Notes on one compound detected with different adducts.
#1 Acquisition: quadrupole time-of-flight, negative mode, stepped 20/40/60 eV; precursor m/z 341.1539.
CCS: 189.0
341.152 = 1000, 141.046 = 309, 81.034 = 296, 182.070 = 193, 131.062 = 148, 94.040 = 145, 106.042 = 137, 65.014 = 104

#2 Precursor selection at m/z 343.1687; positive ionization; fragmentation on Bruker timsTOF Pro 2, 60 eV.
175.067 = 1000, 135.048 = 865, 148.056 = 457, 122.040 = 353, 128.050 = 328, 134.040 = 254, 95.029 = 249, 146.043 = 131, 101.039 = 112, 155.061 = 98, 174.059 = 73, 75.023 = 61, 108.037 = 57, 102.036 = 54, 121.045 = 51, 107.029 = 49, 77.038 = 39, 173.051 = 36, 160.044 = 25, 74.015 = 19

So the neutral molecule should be 342.1612 from 341.1539 as [M-H]-; 342.1614 from 343.1687 as [M+H]+.
{"formula": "C17H19FN6O", "fragments": "from the [M+H]+ precursor, 175.067 C10H8FN2+, 174.059 C10H7FN2+, 155.061 C10H7N2+, 128.050 C9H6N+, 95.029 C6H4F+", "smiles": "COC1CC(c2ncn[nH]2)N(Cc2ccn(-c3ccccc3F)n2)C1", "name": "5-[(2S,4R)-1-{[1-(2-fluorophenyl)-1H-pyrazol-3-yl]methyl}-4-methoxypyrrolidin-2-yl]-1H-1,2,4-triazole"}
